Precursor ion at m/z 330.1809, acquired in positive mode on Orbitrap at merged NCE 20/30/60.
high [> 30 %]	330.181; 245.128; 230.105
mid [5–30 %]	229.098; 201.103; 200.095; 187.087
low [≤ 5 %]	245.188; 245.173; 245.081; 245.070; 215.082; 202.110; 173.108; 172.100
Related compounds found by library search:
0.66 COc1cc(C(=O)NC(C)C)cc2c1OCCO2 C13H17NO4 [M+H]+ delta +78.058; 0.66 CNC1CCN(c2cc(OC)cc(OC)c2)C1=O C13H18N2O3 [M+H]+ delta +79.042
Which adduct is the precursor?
[M+H]+
Candidate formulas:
C18H23N3O3 (-1.0 ppm), C10H27N5O5S (+1.0 ppm), C11H20FN9O2 (+3.7 ppm); 17 CHNOPSFCl formulas within 5 ppm
Proposed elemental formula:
C18H23N3O3
How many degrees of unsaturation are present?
9
Structure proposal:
COc1cc(OC)c2nc(C)c3c(c2c1)CN(C(=O)NC(C)C)C3
